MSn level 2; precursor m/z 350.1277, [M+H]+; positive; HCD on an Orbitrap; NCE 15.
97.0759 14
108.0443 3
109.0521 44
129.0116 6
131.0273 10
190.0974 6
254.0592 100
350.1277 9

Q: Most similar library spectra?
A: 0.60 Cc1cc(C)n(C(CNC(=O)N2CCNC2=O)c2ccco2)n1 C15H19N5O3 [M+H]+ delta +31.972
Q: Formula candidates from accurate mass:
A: C15H19N5O3S (-1.3 ppm), C16H12FN9 (+1.3 ppm), C17H20ClN3O3 (+3.2 ppm), C16H20N3O4P (+3.7 ppm), C9H25Cl2N7OS (-4.0 ppm); 38 CHNOPSFCl formulas within 5 ppm
Q: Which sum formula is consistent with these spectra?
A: C15H19N5O3S
Q: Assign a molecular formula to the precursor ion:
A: C15H20N5O3S+
Q: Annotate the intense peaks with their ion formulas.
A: 254.0592 C10H12N3O3S+; 190.0974 C10H12N3O+; 129.0116 C4H5N2OS+; 109.0521 C6H7NO+; 108.0443 C6H6NO+; 97.0759 C5H9N2+
Q: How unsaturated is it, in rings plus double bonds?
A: 9
Q: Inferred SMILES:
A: Cc1cc(C)n(C(CNS(=O)(=O)c2cn(C)cn2)c2ccco2)n1
